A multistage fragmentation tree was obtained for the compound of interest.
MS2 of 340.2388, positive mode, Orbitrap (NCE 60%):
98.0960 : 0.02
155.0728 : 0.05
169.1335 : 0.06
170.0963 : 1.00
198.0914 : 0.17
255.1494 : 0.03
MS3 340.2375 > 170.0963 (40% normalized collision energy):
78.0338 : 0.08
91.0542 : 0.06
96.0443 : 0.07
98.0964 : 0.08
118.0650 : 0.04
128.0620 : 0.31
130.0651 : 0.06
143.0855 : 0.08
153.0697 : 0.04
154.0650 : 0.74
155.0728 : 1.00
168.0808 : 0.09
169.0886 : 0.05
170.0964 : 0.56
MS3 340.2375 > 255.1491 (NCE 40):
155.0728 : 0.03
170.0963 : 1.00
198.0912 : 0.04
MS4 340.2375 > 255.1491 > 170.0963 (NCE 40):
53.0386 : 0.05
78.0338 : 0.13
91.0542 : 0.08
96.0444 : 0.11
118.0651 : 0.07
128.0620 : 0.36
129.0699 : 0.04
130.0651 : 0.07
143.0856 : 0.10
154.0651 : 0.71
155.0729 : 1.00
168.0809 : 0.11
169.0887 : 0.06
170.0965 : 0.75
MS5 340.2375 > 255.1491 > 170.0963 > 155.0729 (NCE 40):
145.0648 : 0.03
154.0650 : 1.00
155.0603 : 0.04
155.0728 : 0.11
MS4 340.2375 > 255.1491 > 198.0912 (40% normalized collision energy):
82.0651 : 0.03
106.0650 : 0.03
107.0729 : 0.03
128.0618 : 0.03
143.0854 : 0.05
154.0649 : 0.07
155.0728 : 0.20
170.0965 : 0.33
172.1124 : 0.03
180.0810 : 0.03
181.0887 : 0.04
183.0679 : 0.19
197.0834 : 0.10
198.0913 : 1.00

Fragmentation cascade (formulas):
C21H30N3O+ -(C9H18N2O)-> C12H12N+
C21H30N3O+ -(C5H11N)-> C16H19N2O+ -(C4H7NO)-> C12H12N+ -(CH3)-> C11H9N+
C21H30N3O+ -(C5H11N)-> C16H19N2O+ -(C3H7N)-> C13H12NO+
{"adduct": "[M+H]+", "formula": "C21H29N3O", "name": "2-[1-(4-METHYLPHENYL)-1H-PYRROL-2-YL]-N-[3-(PIPERIDIN-1-YL)PROPYL]ACETAMIDE", "smiles": "Cc1ccc(-n2cccc2CC(=O)NCCCN2CCCCC2)cc1"}
